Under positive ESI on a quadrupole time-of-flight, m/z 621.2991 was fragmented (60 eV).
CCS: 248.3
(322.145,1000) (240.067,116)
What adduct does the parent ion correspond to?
[2M+Na]+
Neutral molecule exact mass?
299.1555
Molecular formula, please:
C15H25NO3S
Predicted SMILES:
CC1=C(C)CN(S(=O)(=O)CC2CCC3(CCC3)O2)CC1
